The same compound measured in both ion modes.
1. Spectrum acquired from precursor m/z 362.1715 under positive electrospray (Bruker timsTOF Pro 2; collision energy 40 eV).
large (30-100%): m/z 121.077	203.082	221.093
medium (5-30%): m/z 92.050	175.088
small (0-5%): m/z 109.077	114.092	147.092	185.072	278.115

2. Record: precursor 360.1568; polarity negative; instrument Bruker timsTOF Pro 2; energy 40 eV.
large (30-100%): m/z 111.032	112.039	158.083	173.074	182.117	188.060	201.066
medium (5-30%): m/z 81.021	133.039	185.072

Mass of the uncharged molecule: 361.1642 from 362.1715 as [M+H]+, 361.1641 from 360.1568 as [M-H]-.
formula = C18H23N3O5
fragments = from the [M+H]+ precursor, 221.093 C11H13N2O3+; 203.082 C11H11N2O2+; 175.088 C10H11N2O+; 121.077 C7H9N2+; 92.050 C6H6N+
smiles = O=C(O)CN(C(=O)C1CC(=O)N(Cc2ccccn2)C1)C1CCOCC1
